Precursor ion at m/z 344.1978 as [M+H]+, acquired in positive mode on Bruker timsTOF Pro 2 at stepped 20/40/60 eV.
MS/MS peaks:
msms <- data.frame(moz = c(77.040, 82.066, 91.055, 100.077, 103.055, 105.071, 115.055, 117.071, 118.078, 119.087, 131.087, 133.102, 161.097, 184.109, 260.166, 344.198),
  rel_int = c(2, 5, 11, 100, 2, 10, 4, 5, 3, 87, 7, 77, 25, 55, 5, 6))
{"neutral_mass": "343.1896", "formula": "C19H25N3O3", "fragments": "184.109 C8H14N3O2+, 161.097 C11H13O+, 133.102 C10H13+, 131.087 C10H11+, 119.087 C9H11+, 105.071 C8H9+, 100.077 C5H10NO+, 91.055 C7H7+", "smiles": "Cc1cc(C)cc(CCC(=O)N2CCOC(C)C2c2nc(C)no2)c1", "name": "3-(3,5-dimethylphenyl)-1-[(2R,3S)-2-methyl-3-(3-methyl-1,2,4-oxadiazol-5-yl)morpholin-4-yl]propan-1-one"}
